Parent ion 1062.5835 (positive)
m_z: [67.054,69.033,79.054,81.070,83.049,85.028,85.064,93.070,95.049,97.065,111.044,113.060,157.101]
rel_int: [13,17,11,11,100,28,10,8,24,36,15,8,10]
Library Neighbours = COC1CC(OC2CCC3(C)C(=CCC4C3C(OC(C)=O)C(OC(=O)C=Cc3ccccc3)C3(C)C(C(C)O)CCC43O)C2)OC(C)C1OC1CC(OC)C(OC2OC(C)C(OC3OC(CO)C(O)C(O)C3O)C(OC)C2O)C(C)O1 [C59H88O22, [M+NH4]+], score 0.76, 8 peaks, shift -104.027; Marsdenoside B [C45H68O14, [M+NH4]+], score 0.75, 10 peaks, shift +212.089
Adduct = [M+NH4]+
Formula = C52H84O21
Fragments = 111.044 C6H7O2+, 97.065 C6H9O+, 95.049 C6H7O+, 85.028 C4H5O2+, 83.049 C5H7O+, 79.054 C6H7+, 69.033 C4H5O+, 67.054 C5H7+
Class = Steroidal glycosides
Name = Hoodigoside O
Smiles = CC=C(C)C(=O)OC1C(C)OC(OC2C(C)OC(OC3CCC4(C)C(=CCC5C4CCC4(C)C(C(C)OC6OC(COC7OC(CO)C(O)C(O)C7O)C(O)C(O)C6O)CCC54O)C3)CC2OC)C(O)C1OC
Instrument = Orbitrap ID-X
Collision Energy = 60% (normalized)
